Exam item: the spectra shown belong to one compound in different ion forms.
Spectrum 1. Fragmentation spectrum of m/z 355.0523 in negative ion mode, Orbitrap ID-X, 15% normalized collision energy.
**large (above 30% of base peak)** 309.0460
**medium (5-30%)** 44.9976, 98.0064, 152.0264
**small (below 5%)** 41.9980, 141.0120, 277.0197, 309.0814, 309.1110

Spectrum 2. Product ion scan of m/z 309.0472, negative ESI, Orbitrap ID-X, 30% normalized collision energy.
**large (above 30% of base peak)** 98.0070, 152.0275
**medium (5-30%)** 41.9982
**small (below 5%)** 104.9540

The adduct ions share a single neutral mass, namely 310.0541 from 355.0523 as [M+HCOO]-, 310.0545 from 309.0472 as [M-H]-.
formula: C14H15ClN2O2S
fragments: from the [M+HCOO]- precursor, 309.0460 C14H14ClN2O2S-; 277.0197 C13H10ClN2OS-; 98.0064 C4H4NS-
smiles: COC(CNC(=O)Nc1cccs1)c1ccccc1Cl
